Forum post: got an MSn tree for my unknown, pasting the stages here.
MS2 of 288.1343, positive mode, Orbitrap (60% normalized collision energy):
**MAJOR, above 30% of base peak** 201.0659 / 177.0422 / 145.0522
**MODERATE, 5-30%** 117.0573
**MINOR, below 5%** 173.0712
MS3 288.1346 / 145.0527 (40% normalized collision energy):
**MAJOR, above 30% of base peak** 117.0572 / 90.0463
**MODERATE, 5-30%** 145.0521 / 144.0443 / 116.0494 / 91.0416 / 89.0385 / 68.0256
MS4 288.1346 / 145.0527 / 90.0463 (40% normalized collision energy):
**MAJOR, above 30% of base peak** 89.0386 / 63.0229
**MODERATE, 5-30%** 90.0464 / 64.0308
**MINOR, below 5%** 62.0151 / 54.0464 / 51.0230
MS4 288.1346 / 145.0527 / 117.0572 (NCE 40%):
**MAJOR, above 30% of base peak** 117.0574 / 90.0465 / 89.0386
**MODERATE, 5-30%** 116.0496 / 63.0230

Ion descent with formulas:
C15H18N3O3+, minus C6H11N2O2 gives C9H7NO+, minus C2HNO gives C7H6+
C15H18N3O3+, minus C6H11N2O2 gives C9H7NO+, minus CO gives C8H7N+
Which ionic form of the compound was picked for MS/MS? [M+H]+
Write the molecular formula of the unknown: C15H17N3O3
Please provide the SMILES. CC(C)NC(=O)CNC(=O)c1ccnc(-c2ccco2)c1
